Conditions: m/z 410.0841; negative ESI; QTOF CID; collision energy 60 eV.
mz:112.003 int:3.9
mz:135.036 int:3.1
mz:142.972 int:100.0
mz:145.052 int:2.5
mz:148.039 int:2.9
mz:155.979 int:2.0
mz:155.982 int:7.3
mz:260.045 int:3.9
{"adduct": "[M+HCOO]-", "formula": "C18H20ClNO3S", "rdbe": "9", "smiles": "COc1ccc(CNC(=O)C(C)Sc2ccc(Cl)cc2)cc1OC", "name": "2-[(4-chlorophenyl)sulfanyl]-N-[(3,4-dimethoxyphenyl)methyl]propanamide"}
